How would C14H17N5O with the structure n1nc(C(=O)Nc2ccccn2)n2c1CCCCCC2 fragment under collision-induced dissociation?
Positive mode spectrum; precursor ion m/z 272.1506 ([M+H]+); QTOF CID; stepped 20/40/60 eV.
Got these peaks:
152.1191	999	C8H14N3+
121.0404	673	C6H5N2O+
272.1511	383	C14H18N5O+
78.0340	374	C5H4N+
96.0563	158	C4H6N3+
110.0721	155	C5H8N3+
82.0404	50	C3H4N3+
83.0480	28
CCS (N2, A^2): 160.3
